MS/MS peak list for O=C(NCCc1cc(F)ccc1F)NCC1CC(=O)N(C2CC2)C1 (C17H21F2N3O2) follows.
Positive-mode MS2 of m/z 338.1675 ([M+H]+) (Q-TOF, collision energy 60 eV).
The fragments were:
141.052 = 46.1 C8H7F2+; 129.045 = 6.0; 121.046 = 80.0; 110.097 = 2.1 C7H12N+; 101.039 = 100.0; 98.060 = 21.3 C5H8NO+; 96.044 = 4.8 C5H6NO+; 95.086 = 2.5 C7H11+; 95.029 = 4.7 C6H4F+; 84.045 = 3.7 C4H6NO+; 82.029 = 3.5; 81.069 = 2.2 C6H9+; 81.034 = 3.4; 80.050 = 3.5 C5H6N+; 75.023 = 12.0 C6H3+; 72.081 = 23.3 C4H10N+
CCS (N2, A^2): 170.8
